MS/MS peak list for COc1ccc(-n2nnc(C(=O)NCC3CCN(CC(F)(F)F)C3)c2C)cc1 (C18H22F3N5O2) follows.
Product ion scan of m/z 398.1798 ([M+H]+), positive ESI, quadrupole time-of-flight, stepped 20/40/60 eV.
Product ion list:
(398.1805, 1000) = C18H23F3N5O2+,
(219.1136, 97),
(209.0909, 151) = C8H12F3N2O+,
(188.0715, 734),
(173.0481, 200),
(166.0847, 172) = C7H11F3N+,
(164.0693, 340) = C7H9F3N+,
(162.0922, 341),
(160.0763, 158),
(147.0688, 282),
(145.0530, 161),
(117.0584, 100)
